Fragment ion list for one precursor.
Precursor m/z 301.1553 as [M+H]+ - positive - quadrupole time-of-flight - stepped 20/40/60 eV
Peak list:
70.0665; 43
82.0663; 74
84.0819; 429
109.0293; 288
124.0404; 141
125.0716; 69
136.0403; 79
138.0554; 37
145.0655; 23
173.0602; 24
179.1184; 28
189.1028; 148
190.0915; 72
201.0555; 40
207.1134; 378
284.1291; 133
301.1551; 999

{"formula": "C17H20N2O3", "smiles": "O=C(NCC1CCCN1)c1occc1COc1ccccc1"}
